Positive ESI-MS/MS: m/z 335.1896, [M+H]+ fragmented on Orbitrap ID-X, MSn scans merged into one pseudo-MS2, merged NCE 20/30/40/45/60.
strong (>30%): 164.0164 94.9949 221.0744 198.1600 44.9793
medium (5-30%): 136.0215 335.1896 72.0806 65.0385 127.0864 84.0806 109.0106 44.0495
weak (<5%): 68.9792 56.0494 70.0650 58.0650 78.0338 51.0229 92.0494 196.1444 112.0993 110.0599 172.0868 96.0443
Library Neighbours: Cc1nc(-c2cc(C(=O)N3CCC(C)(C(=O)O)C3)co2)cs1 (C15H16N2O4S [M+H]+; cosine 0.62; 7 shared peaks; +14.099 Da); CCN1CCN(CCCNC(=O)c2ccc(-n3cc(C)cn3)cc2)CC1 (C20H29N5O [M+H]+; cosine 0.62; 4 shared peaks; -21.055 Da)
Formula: C17H26N4OS
Smiles: CCN1CCN(CCCNC(=O)c2cc3sccc3n2C)CC1
